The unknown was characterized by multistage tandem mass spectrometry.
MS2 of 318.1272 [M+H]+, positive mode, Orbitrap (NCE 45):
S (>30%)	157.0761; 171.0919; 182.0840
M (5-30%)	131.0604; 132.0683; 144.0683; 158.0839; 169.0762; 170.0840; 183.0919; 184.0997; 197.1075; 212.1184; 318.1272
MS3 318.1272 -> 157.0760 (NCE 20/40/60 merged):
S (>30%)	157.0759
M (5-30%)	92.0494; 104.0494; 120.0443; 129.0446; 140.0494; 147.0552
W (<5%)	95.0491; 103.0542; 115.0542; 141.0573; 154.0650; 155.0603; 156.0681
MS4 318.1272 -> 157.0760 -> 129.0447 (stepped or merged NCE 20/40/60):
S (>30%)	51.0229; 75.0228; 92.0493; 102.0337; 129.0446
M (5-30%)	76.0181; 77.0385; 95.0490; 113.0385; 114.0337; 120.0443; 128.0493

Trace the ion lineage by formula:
C16H20N3O2S+ -(C6H11NO2S)-> C10H9N2+ -(C2H4)-> C8H5N2+
{"formula": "C16H19N3O2S", "name": "2-[1-(cyclopropanesulfonyl)piperidin-4-yl]-1,8-naphthyridine", "smiles": "O=S(=O)(C1CC1)N1CCC(c2ccc3cccnc3n2)CC1"}
